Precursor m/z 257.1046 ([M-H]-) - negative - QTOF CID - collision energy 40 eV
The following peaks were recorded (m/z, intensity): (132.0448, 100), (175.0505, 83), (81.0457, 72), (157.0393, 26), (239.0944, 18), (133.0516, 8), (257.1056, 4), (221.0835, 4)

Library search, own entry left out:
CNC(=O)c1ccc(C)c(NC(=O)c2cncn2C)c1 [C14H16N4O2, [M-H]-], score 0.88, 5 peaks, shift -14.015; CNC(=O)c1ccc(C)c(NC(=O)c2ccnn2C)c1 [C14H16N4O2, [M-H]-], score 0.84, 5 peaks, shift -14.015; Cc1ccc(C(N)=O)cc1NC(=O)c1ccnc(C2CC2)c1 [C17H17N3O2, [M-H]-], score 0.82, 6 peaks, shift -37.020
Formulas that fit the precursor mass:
C13H14N4O2 (+0.8 ppm), C11H19N2O3P (-5.6 ppm), C10H20F2O3S (+6.8 ppm), C6H19FN6S2 (+8.6 ppm); 16 CHNOPSFCl formulas within 10 ppm
Which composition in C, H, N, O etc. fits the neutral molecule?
C13H14N4O2
Write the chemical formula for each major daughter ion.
239.0944 C13H11N4O-, 175.0505 C9H7N2O2-, 157.0393 C9H5N2O-, 132.0448 C8H6NO-, 81.0457 C4H5N2-
Give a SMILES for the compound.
Cc1ccc(C(N)=O)cc1NC(=O)c1ccnn1C
Name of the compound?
N-(5-carbamoyl-2-methylphenyl)-1-methyl-1H-pyrazole-5-carboxamide
